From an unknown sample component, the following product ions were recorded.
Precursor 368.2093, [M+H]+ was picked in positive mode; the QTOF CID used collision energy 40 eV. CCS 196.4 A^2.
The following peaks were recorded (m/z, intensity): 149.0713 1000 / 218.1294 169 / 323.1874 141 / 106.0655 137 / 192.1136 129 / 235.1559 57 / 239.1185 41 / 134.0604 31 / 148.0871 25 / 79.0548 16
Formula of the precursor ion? C20H26N5O2+. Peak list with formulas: 323.1874 C19H23N4O+, 235.1559 C12H19N4O+, 218.1294 C12H16N3O+, 192.1136 C10H14N3O+, 149.0713 C8H9N2O+, 134.0604 C8H8NO+, 106.0655 C7H8N+. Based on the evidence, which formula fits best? C20H25N5O2. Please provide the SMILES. Cn1nc(C(=O)N2CCN(C(C(N)=O)c3ccccc3)CC2)cc1C1CC1.
